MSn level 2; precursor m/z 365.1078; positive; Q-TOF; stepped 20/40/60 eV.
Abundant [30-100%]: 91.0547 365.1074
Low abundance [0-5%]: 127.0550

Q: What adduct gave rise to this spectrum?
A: [M+H]+
Q: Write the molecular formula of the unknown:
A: C19H16N4O2S
Q: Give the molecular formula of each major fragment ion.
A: 91.0547 C7H7+
Q: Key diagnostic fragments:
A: 91.0547 = benzyl/tropylium
Q: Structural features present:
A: sulfonamide; benzene ring
Q: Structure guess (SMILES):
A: O=S(=O)(Nc1nncn1Cc1ccccc1)c1ccc2ccccc2c1
